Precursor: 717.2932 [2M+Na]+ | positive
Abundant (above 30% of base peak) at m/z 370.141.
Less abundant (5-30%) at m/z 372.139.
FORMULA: C14H25N3O5S
INSTRUMENT: Bruker timsTOF Pro 2
COLLISION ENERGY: 20 eV
CCS: 256.0
